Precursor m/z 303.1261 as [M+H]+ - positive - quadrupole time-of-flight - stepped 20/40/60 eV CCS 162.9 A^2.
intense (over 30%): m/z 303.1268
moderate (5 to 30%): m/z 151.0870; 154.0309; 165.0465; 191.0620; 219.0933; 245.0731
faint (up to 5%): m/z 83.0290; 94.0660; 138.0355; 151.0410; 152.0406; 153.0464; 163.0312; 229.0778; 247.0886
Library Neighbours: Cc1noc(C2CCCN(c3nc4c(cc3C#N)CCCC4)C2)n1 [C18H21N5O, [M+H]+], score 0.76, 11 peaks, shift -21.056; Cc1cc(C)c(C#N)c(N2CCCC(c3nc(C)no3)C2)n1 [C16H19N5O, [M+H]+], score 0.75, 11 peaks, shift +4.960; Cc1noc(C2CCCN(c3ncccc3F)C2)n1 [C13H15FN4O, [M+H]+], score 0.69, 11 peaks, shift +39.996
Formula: C15H15FN4O2
Fragments: 219.0933 C12H12FN2O+, 191.0620 C10H8FN2O+, 165.0465 C8H6FN2O+, 153.0464 C7H6FN2O+, 151.0870 C8H11N2O+
Smiles: Cc1noc(C2CCCN(c3nc4c(F)cccc4o3)C2)n1
